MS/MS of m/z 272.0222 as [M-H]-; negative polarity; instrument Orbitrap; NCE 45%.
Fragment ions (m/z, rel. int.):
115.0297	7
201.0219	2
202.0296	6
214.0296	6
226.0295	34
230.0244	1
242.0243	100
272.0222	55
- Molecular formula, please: C13H8ClN3O2
- Substructures: nitro; benzene ring; imidazole; aryl chloride
- 2D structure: O=[N+]([O-])c1ccc2nc(-c3ccc(Cl)cc3)[nH]c2c1
